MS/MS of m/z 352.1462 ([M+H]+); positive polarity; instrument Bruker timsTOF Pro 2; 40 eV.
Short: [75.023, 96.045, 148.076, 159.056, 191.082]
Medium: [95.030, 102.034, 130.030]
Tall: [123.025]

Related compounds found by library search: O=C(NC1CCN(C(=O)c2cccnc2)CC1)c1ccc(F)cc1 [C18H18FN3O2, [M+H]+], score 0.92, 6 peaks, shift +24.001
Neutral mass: 351.1383
Chemical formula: C20H18FN3O2
Assign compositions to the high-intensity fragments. 123.025 C7H4FO+, 95.030 C6H4F+
Key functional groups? amide; nitrile; benzene ring; piperidine; aryl fluoride
Structure, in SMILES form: N#Cc1cccc(C(=O)N2CCC(NC(=O)c3ccc(F)cc3)CC2)c1
